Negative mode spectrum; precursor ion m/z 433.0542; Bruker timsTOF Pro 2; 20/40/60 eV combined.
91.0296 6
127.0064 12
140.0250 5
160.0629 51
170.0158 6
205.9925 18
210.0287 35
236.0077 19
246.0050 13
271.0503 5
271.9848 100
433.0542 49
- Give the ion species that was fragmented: [M-H]-
- Write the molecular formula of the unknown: C17H10ClF3N8O
- Peak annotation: 271.9848 C10H2ClF3N3O-, 236.0077 C10HF3N3O-, 210.0287 C9H3F3N3-, 205.9925 C9H2ClFN3-, 160.0629 C7H6N5-
- Any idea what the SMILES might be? n1ccnn1-c1ccc(NC(=O)c2cnn(-c3ncccc3Cl)c2C(F)(F)F)cn1
